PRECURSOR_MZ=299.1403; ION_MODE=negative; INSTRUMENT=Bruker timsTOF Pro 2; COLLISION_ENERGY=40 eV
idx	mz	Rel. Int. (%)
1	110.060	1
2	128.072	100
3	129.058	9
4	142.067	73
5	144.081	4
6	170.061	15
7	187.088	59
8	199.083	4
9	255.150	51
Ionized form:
[M-H]-
Best-fit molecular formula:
C17H20N2O3
Predicted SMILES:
CC1(C(=O)O)CCN(C(=O)CCc2ccc3[nH]ccc3c2)C1
